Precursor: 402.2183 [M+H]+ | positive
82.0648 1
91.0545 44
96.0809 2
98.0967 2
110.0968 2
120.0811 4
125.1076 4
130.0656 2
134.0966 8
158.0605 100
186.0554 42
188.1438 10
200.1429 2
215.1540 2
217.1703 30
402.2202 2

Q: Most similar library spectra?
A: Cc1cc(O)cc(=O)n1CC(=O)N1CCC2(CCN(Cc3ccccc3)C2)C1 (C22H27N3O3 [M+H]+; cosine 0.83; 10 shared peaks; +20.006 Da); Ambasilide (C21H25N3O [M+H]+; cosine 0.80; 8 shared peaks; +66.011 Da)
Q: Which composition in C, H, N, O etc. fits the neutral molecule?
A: C25H27N3O2
Q: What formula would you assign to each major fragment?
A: 217.1703 C14H21N2+, 188.1438 C13H18N+, 186.0554 C11H8NO2+, 158.0605 C10H8NO+, 91.0545 C7H7+
Q: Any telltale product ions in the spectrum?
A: 91.0545 = benzyl/tropylium
Q: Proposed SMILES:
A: O=C(Cc1cc2ccccc2[nH]c1=O)N1CCC2(CCN(Cc3ccccc3)C2)C1
Q: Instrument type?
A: Bruker timsTOF Pro 2
Q: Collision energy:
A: 40 eV
Q: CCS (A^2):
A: 194.3
